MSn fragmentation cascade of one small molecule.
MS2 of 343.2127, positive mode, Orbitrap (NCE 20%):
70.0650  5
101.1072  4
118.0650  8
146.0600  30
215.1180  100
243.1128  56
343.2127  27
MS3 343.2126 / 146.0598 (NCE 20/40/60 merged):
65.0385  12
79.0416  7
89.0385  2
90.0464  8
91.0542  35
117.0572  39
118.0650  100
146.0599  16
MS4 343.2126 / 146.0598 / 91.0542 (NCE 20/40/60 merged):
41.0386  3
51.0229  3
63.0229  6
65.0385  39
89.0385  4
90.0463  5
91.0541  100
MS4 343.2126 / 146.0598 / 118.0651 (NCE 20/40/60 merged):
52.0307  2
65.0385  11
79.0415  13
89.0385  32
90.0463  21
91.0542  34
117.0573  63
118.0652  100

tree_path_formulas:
C19H27N4O2+, minus C10H19N3O gives C9H8NO+, minus C2HNO gives C7H7+
C19H27N4O2+, minus C10H19N3O gives C9H8NO+, minus CO gives C8H8N+
1. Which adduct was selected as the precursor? [M+H]+
2. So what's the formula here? C19H26N4O2
3. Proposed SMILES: CN1CCN(C(=O)C2CCCN2C(=O)C2CC2c2ccncc2)CC1
4. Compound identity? rac-1-methyl-4-{1-[(1R,2R)-2-(pyridin-4-yl)cyclopropanecarbonyl]pyrrolidine-2-carbonyl}piperazine
